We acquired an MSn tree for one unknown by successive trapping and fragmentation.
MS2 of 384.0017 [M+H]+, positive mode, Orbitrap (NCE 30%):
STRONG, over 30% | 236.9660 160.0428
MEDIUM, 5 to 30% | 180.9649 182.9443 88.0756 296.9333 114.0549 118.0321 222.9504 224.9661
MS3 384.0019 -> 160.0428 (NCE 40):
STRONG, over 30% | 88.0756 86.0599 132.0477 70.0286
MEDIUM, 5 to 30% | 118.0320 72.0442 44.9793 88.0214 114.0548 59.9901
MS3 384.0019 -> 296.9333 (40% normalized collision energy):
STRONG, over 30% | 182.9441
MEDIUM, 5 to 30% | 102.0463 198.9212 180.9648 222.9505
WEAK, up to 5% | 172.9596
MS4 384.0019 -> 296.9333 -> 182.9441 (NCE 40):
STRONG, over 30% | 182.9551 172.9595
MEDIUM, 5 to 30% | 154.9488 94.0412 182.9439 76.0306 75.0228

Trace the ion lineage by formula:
C14H15BrN3O3S+ -(C8H5BrN2O)-> C6H10NO2S+
C14H15BrN3O3S+ -(C4H9NO)-> C10H6BrN2O2S+
Q: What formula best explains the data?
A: C14H14BrN3O3S
Q: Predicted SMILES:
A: O=C(CSc1nnc(-c2cccc(Br)c2)o1)N1CCOCC1
